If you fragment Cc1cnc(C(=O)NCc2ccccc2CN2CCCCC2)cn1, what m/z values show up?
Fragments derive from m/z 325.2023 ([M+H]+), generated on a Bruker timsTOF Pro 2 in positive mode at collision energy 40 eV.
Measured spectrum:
mass_to_charge=93.045 ab=100 ion=C5H5N2+ / mass_to_charge=121.041 ab=45 ion=C6H5N2O+ / mass_to_charge=240.113 ab=30 ion=C14H14N3O+ / mass_to_charge=105.071 ab=22 ion=C8H9+ / mass_to_charge=118.066 ab=21 ion=C8H8N+ / mass_to_charge=121.066 ab=19 / mass_to_charge=93.071 ab=17 ion=C7H9+ / mass_to_charge=188.144 ab=9 ion=C13H18N+
CCS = 178.8
